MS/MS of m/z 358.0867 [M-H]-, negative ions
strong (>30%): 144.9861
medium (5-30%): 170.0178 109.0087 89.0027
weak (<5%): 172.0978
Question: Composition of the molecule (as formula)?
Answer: C16H19ClFNO5
Question: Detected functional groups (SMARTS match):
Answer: carboxylic acid; amide; benzene ring; aryl fluoride; aryl chloride
Question: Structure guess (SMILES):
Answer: O=C(O)CCN(C(=O)COc1ccc(F)c(Cl)c1)C1CCOCC1
Question: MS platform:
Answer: Bruker timsTOF Pro 2
Question: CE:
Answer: 60 eV
Question: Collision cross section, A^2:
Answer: 193.2
